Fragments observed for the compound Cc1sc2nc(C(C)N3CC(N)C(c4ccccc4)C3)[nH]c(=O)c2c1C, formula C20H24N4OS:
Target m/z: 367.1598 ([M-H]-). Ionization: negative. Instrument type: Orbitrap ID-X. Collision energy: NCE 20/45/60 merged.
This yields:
179.0286:3%;
205.0436:10%;
206.0513:5%;
207.0592:37%;
238.0409:4%;
248.0856:4%;
367.1600:100%
